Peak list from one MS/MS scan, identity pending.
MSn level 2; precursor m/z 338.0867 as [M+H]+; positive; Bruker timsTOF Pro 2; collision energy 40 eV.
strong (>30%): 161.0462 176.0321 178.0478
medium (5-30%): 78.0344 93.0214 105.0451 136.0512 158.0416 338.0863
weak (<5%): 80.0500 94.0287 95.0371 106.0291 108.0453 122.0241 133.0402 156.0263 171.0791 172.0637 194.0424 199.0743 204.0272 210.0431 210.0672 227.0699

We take [M+H]+, so the intact neutral weighs 338.0867 - 1.0073 = 337.0794 Da.
83 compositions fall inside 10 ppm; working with C14H10F3N5O2 (+2.3 ppm; RDBE 11).
Peak-by-peak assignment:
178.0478 C7H7F3NO+, loss of C7H4N4O
176.0321 C7H5F3NO+, loss of C7H6N4O
161.0462 C7H5N4O+, loss of C7H6F3NO
158.0416 C7H6F2NO+, loss of C7H5FN4O
122.0241 C6H4NO2+, loss of C8H7F3N4
105.0451 C6H5N2+, loss of C8H6F3N3O2
94.0287 C5H4NO+, loss of C9H7F3N4O
78.0344 C5H4N+, loss of C9H7F3N4O2
Fragment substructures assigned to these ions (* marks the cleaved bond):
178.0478 *c1cccc(OCC(F)(F)F)n1
176.0321 *c1cccc(OCC(F)(F)F)n1
161.0462 *C(=O)Nc1ccc2[nH]nnc2c1
122.0241 *Oc1cccc(C(*)=O)n1
Spectrum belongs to N-(1H-1,2,3-benzotriazol-5-yl)-6-(2,2,2-trifluoroethoxy)pyridine-2-carboxamide (C14H10F3N5O2); structure given as O=C(Nc1ccc2[nH]nnc2c1)c1cccc(OCC(F)(F)F)n1.
